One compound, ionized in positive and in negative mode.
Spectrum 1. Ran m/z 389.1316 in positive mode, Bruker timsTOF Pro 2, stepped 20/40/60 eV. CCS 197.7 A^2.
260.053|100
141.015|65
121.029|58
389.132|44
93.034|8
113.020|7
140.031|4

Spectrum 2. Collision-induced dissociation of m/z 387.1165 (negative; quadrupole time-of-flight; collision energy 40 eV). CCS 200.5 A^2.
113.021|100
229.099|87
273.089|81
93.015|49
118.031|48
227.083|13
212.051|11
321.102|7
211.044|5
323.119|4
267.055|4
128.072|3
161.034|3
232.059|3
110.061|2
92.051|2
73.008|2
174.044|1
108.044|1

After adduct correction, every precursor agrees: 388.1243 from 389.1316 as [M+H]+; 388.1238 from 387.1165 as [M-H]-.
1. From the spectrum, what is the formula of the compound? C20H18F2N2O4
2. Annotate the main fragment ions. from the [M-H]- precursor, 321.102 C19H14FN2O2-, 273.089 C14H13N2O4-, 229.099 C13H13N2O2-, 212.051 C13H7FNO-, 113.021 C6H3F2-
3. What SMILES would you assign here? O=C(Nc1ccc(C(=O)N2CCC(C(=O)O)CC2)cc1)c1cc(F)ccc1F
